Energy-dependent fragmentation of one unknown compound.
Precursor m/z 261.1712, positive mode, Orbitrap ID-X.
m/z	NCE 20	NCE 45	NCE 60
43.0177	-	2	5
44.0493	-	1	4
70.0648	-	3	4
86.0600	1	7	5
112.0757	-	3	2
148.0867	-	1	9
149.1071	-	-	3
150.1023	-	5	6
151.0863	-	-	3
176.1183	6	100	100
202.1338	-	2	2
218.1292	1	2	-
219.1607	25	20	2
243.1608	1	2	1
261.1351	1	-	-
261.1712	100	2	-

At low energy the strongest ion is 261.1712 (C14H21N4O+), but at high energy 176.1183 (C10H14N3+) outgrows it.
1. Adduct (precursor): [M+H]+
2. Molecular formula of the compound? C14H20N4O
3. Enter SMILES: C(C)(=O)N1CCN(c2ncc3c(n2)CCCC3)CC1
